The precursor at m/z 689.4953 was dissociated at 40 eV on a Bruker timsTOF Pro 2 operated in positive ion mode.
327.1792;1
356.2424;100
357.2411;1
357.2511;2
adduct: [2M+Na]+
neutral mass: 333.2529
formula: C18H31N5O
precursor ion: C36H62N10NaO2+
fragments: 356.2424 C18H31N5NaO+
